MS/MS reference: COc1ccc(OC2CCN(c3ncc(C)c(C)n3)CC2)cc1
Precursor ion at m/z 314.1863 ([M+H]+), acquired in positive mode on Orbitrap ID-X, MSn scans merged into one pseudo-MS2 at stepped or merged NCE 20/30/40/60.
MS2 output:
53.039/24 <C4H5+>;55.054/3 <C4H7+>;80.049/18 <C5H6N+>;92.037/3 <C5H4N2+>;94.065/6;107.060/2 <C6H7N2+>;108.068/2 <C6H8N2+>;109.076/3 <C6H9N2+>;125.071/17;135.092/4 <C8H11N2+>;136.087/83 <C7H10N3+>;148.087/9 <C8H10N3+>;150.102/15 <C8H12N3+>;162.102/38 <C9H12N3+>;176.118/9 <C10H14N3+>;190.134/100 <C11H16N3+>;314.186/35 <C18H24N3O2+>
